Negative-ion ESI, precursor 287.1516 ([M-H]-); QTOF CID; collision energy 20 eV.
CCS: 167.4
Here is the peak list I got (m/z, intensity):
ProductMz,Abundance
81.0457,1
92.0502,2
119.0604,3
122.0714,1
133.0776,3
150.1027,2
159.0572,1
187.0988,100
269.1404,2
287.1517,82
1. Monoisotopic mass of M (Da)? 288.1586
2. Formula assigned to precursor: C15H19N4O2-
3. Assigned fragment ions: 187.0988 C10H11N4-, 133.0776 C8H9N2-
4. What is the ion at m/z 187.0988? C10H11N4-
5. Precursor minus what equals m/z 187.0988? C5H8O2
6. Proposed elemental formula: C15H20N4O2
7. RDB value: 8
8. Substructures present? carboxylic acid, tertiary amine, pyridine, imidazole
9. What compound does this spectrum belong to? 3-{[(1-ethyl-1H-imidazol-2-yl)methyl][(pyridin-3-yl)methyl]amino}propanoic acid
10. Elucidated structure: CCn1ccnc1CN(CCC(=O)O)Cc1cccnc1
